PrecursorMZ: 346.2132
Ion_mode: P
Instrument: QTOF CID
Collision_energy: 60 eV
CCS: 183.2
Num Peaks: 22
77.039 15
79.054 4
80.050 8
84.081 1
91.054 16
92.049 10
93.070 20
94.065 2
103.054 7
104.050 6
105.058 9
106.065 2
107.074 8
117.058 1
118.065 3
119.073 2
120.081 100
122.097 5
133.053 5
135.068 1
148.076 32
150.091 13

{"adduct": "[M+H]+", "neutral_mass": "345.2052", "formula": "C19H27N3O3", "smiles": "CCc1ccc(C(=O)N2CCC(C3CCC(C(N)=O)O3)CC2)c(C)n1", "name": "(2R,5S)-5-[1-(6-ethyl-2-methylpyridine-3-carbonyl)piperidin-4-yl]oxolane-2-carboxamide"}
